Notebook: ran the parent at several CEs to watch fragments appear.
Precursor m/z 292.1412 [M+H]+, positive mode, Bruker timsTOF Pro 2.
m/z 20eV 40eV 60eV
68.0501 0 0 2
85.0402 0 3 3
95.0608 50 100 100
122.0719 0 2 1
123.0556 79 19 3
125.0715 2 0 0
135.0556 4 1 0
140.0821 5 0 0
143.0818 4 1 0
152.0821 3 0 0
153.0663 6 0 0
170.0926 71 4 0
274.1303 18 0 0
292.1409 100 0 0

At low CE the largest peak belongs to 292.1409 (C13H18N5O3+); by high CE, 95.0608 (C5H7N2+) is largest.
Chemical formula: C13H17N5O3. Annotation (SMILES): Cn1ccc(CC(=O)NC2COCC2Oc2cn[nH]c2)n1.
